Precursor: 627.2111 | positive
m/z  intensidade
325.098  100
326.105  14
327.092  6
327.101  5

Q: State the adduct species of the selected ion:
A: [2M+Na]+
Q: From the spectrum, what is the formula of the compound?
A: C13H19FN2O3S
Q: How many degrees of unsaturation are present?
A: 5
Q: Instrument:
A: Bruker timsTOF Pro 2
Q: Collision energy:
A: 20 eV
